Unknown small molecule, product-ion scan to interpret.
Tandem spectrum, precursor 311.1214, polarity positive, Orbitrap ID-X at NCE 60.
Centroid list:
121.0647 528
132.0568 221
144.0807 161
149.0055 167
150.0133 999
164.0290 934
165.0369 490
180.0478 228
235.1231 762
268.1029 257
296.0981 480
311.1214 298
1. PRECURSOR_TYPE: [M+H]+
2. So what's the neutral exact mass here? 310.1140
3. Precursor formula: C18H19N2OS+
4. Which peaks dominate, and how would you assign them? 296.0981 C17H16N2OS+; 268.1029 C16H16N2S+
5. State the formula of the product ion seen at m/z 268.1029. C16H16N2S+
6. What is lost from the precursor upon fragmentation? CH3 (a methyl radical) to 296.0981
7. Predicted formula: C18H18N2OS
8. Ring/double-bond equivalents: 11
9. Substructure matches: methoxy; aniline nitrogen; benzene ring; thiazole
10. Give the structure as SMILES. c1(Nc2nc(-c3ccc(OC)cc3)cs2)cccc(C)c1C
